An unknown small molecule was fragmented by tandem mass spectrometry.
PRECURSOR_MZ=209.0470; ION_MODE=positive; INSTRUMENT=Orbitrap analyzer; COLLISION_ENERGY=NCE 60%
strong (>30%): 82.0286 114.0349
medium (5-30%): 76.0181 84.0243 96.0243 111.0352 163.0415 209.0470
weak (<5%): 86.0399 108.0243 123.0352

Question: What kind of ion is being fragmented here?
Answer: [M+H]+
Question: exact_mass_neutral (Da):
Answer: 208.0397
Question: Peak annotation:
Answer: 163.0415 C7H4FN4+, 96.0243 C5H3FN+, 76.0181 C5H2N+
Question: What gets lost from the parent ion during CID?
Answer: CH2O2 (formic acid (or H2O + CO)) to 163.0415
Question: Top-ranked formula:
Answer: C8H5FN4O2
Question: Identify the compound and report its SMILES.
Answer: O=C(O)c1ncn(-c2ncccc2F)n1
